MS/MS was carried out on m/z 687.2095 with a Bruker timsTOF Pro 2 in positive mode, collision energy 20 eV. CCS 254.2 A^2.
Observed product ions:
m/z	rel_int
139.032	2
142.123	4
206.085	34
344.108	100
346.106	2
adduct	[2M+H]+
formula	C16H22ClNO3S
precursor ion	C32H45Cl2N2O6S2+
fragments	344.108 C16H23ClNO3S+, 206.085 C8H16NO3S+, 142.123 C8H16NO+
rdbe	6
groups	amide; sulfone; benzene ring; piperidine; aryl chloride
smiles	CC1CCN(C(=O)CS(=O)(=O)C(C)c2ccc(Cl)cc2)CC1
